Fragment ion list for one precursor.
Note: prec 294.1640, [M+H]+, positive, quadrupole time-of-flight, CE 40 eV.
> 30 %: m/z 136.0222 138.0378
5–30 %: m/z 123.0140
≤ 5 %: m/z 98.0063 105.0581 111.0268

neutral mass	293.1562
formula	C15H23N3OS
rdbe	6
groups	urea, thiazole
smiles	CCCC1(CNC(=O)NC(c2nccs2)C2CC2)CC1
